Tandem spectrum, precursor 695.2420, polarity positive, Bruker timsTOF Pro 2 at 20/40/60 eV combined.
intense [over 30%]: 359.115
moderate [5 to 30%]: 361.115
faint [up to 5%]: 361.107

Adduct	[2M+Na]+
Formula	C15H20N4O3S
Precursor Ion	C30H40N8NaO6S2+
